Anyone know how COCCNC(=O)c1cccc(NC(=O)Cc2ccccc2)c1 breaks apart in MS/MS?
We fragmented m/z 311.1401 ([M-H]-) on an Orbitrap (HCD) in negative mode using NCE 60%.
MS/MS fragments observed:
LESS ABUNDANT (5-30%): [44.9978, 117.0340, 118.0293, 187.0503]
ABUNDANT (above 30% of base peak): [41.9980, 91.0547, 92.0500]
